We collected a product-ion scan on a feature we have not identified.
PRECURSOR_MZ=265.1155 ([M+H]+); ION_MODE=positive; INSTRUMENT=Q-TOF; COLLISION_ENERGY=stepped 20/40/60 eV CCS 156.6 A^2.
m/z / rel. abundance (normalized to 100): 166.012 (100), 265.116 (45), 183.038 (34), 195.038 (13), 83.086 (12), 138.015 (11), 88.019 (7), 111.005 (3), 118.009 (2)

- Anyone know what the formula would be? C14H14F2N2O
- Structure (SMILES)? c1c(C#N)cc(F)c(C(=O)N2CCCC2(C)C)c1F
